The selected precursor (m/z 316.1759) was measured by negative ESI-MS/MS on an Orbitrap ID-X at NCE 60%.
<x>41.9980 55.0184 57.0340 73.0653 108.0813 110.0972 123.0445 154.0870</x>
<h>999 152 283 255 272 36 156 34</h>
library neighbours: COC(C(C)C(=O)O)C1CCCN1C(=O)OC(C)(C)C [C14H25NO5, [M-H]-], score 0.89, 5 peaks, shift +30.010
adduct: [M-H]-
formula: C15H27NO6
diagnostic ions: 41.9980 = cyanate
groups: carboxylic acid, methoxy, carbamate, pyrrolidine
smiles: COCOC(C(C)C(=O)O)C1CCCN1C(=O)OC(C)(C)C
name: Monomethyl auristatin E intermediate-2
